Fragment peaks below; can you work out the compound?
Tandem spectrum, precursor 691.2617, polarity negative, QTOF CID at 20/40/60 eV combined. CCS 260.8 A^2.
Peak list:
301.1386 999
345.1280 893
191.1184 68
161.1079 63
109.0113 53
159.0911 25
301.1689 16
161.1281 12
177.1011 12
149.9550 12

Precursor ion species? [2M-H]-. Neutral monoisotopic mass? 346.1351. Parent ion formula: C36H43N4O6S2-. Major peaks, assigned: 345.1280 C18H21N2O3S-, 301.1386 C17H21N2OS-, 191.1184 C11H15N2O-, 161.1079 C10H13N2-, 109.0113 C6H5S-. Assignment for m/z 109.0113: C6H5S-. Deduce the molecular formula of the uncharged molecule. C18H22N2O3S. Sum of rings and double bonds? 9. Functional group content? carboxylic acid; methoxy; tertiary amine; aniline nitrogen; benzene ring; piperazine; thiophene. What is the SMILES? COc1ccccc1N1CCN(Cc2cc(C(=O)O)sc2C)CC1.
